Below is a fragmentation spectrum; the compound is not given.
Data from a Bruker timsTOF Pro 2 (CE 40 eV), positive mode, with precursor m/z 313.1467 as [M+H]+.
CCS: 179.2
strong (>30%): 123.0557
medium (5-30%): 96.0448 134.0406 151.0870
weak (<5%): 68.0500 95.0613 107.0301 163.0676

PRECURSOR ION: C17H18FN4O+
FRAGMENTS: 151.0870 C8H11N2O+, 134.0406 C8H5FN+, 123.0557 C6H7N2O+
FORMULA: C17H17FN4O
SMILES: CCOc1ncnc2c1CN(Cc1ccc(C#N)cc1F)CC2
